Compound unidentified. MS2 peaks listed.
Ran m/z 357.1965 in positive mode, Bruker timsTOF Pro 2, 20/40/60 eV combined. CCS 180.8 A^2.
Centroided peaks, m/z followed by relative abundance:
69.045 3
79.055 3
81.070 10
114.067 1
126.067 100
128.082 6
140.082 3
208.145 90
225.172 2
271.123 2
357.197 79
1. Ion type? [M+H]+
2. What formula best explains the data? C16H28N4O3S
3. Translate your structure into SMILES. Cn1nc(CC2CCCCC2NS(=O)(=O)CC2CCC2)n(C)c1=O
